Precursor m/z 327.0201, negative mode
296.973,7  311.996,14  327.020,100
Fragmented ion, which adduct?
[M-H]-
What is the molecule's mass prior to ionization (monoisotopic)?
328.0285
Which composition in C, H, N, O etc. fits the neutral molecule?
C13H13ClN2O4S
Please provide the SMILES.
COc1ccc(OC)c(NS(=O)(=O)c2ccc(Cl)nc2)c1
Which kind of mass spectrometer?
Orbitrap ID-X
Energy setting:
NCE 20
